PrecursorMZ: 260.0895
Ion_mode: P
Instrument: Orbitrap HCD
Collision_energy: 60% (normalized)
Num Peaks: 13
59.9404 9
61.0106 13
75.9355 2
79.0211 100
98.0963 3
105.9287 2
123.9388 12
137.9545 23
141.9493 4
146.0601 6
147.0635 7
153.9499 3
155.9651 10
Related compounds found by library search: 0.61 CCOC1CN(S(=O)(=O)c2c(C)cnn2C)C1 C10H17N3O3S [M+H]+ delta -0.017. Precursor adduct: [M+Na]+. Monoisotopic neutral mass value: 237.1001. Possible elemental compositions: C12H15NO4 (+0.7 ppm), C7H16ClN5O2 (+4.3 ppm), C13H11N5 (-4.9 ppm); 5 CHNOPSFCl formulas within 5 ppm. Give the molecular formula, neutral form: C12H15NO4. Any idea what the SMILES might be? CCOc1cc(NC(C)=O)ccc1C(=O)OC. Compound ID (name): Ethopabate.
